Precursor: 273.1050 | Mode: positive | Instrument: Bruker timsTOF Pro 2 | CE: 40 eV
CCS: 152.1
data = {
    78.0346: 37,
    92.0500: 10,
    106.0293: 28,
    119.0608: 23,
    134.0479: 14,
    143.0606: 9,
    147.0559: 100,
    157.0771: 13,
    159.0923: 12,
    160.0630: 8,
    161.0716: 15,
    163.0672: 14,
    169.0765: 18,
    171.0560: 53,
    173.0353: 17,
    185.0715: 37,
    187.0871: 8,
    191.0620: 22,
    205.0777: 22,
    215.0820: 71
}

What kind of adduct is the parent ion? [M+H]+. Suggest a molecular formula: C12H14F2N2O3. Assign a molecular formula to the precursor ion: C12H15F2N2O3+. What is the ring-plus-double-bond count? 6. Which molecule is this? 2-[2-(difluoromethyl)-2-methylmorpholin-4-yl]pyridine-3-carboxylic acid. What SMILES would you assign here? CC1(C(F)F)CN(c2ncccc2C(=O)O)CCO1.
